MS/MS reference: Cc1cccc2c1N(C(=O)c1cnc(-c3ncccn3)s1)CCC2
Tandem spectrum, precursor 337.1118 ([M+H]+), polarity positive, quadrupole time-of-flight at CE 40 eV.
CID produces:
106.040:91 132.081:74[C9H10N+] 146.061:999[C9H8NO+] 146.097:227[C10H12N+] 156.081:201[C11H10N+] 162.013:309[C7H4N3S+] 163.020:417 164.028:468[C7H6N3S+] 174.092:407[C11H12NO+] 190.008:661[C8H4N3OS+] 309.081:213[C16H13N4OS+] 337.112:763[C18H17N4OS+]
Collision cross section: 176.2
